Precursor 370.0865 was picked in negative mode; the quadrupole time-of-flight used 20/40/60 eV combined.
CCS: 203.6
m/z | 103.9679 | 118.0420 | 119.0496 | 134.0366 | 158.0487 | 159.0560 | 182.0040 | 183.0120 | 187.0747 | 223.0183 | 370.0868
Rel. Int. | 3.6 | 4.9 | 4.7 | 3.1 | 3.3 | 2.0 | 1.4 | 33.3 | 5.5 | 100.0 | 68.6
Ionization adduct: [M-H]-. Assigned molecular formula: C18H17N3O4S. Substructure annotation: aniline nitrogen, sulfonamide, benzene ring. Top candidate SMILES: Cc1ccc(-c2nnc(NS(=O)(=O)c3ccc4c(c3)CCO4)o2)c(C)c1.
